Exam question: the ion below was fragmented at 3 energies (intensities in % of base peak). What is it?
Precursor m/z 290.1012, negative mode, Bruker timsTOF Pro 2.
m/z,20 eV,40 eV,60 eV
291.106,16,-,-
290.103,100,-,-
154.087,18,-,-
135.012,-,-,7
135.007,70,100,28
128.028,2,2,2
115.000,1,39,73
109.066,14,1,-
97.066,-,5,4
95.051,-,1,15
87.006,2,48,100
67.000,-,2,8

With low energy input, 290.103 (C13H15F3NO3-) is the prominent product ion; with high energy input, 87.006 (C4HF2-) is.
The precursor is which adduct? [M-H]-
Label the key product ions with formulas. 154.087 C8H12NO2-, 135.007 C5H2F3O-, 115.000 C5HF2O-, 109.066 C7H9O-, 87.006 C4HF2-
Empirical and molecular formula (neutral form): C13H16F3NO3
Chemical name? N-{[(1R,2S)-2-hydroxycyclohexyl]methyl}-2-(trifluoromethyl)furan-3-carboxamide
Structure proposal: O=C(NCC1CCCCC1O)c1ccoc1C(F)(F)F
